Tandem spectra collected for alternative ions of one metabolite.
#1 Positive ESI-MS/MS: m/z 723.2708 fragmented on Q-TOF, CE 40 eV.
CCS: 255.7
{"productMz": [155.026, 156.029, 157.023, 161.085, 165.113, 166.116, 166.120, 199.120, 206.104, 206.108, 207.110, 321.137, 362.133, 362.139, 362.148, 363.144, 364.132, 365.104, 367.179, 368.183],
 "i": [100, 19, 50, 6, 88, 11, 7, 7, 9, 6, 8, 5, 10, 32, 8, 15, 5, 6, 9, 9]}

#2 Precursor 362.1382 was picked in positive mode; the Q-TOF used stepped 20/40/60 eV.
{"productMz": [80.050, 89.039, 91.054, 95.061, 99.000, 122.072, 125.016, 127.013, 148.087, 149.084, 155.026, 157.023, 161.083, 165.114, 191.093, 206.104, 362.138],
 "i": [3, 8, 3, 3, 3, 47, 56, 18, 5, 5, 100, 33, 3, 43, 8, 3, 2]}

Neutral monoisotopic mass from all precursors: 361.1318 from 723.2708 as [2M+H]+, 361.1309 from 362.1382 as [M+H]+.
{"formula": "C17H20ClN5O2", "fragments": "from the [2M+H]+ precursor, 206.104 C9H12N5O+; 155.026 C8H8ClO+", "smiles": "COc1cc(Cl)ccc1CNC(=O)N1CCN(c2ncccn2)CC1"}
